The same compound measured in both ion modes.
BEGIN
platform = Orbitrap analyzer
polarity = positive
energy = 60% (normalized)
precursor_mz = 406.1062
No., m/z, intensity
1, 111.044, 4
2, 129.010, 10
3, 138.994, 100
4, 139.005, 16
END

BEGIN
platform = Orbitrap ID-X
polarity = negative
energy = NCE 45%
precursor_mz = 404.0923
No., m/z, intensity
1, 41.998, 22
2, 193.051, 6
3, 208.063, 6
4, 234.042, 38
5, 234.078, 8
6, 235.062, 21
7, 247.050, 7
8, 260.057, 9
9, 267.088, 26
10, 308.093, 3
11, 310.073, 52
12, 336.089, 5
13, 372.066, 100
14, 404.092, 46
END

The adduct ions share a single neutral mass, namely 405.0989 from 406.1062 as [M+H]+, 405.0996 from 404.0923 as [M-H]-.
- Which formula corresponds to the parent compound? C21H16ClN5O2
- Annotated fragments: from the [M+H]+ precursor, 138.994 C7H4ClO+
- Deduced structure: COCCn1c(NC(=O)c2ccccc2Cl)c(C#N)c2nc3ccccc3nc21
